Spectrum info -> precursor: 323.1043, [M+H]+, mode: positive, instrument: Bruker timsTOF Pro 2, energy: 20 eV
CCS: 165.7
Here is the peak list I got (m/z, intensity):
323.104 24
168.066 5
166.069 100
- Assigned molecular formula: C13H17F3N2O2S
- Which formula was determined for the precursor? C13H18F3N2O2S+
- Identify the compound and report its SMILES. Cc1csc(C2(NC(=O)COCC(F)(F)F)CCCC2)n1
